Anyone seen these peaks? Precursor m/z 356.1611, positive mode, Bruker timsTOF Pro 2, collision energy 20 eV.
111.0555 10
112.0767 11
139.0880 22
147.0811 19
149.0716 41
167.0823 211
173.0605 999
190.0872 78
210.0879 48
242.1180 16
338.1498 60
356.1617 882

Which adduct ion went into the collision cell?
[M+H]+
What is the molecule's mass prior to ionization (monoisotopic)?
355.1532
Candidate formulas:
C19H21N3O4 (+1.7 ppm), C19H24ClF2NO (+6.7 ppm), C11H23ClF5N5 (-6.7 ppm), C22H23ClFN (+9.9 ppm); 60 CHNOPSFCl formulas within 10 ppm
Candidate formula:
C19H21N3O4
Which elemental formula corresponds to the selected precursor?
C19H22N3O4+
What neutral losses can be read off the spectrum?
H2O (water) to 338.1498
Sum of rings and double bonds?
11
Write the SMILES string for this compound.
Cc1c(C(=O)NC2COCC2Oc2cnn(C)c2)oc2c(C)cccc12
